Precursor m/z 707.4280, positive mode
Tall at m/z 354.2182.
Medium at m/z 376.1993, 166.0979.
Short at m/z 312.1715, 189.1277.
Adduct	[2M+H]+
Neutral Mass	353.2103
Formula	C21H27N3O2
Fragments	354.2182 C21H28N3O2+, 189.1277 C13H17O+, 166.0979 C8H12N3O+
Smiles	CC(C)Oc1ccc2c(c1)C(NC(=O)C1CC1c1cnn(C)c1)CCC2
Instrument	Bruker timsTOF Pro 2
Collision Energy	20 eV
Ccs	273.9
